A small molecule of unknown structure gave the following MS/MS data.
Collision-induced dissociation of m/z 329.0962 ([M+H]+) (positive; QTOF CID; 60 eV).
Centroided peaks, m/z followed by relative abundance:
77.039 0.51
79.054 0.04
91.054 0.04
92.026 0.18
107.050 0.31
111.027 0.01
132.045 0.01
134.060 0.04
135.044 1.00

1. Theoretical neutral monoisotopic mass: 328.0882
2. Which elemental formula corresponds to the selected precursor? C17H17N2O3S+
3. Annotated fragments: 107.050 C7H7O+; 92.026 C6H4O+; 77.039 C6H5+
4. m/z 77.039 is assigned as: C6H5+
5. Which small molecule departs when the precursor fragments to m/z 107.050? C10H10N2O2S
6. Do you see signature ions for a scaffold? 77.039 = phenyl
7. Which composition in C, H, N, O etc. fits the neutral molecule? C17H16N2O3S
8. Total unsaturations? 11
9. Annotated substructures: methoxy, benzene ring
10. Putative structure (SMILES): COc1ccc(-c2nc(CS(=O)c3cccc(C)c3)no2)cc1
11. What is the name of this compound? 5-(4-methoxyphenyl)-3-[(3-methylbenzenesulfinyl)methyl]-1,2,4-oxadiazole
